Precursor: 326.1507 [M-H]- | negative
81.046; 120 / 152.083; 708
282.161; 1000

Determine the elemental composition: C18H21N3O3. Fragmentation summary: 282.161 C17H20N3O-, 152.083 C7H10N3O-, 81.046 C4H5N2-. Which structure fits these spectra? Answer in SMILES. Cn1nccc1C(NC(=O)CC1CCc2ccccc2C1)C(=O)O. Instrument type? Bruker timsTOF Pro 2. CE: stepped 20/40/60 eV. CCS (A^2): 187.2.
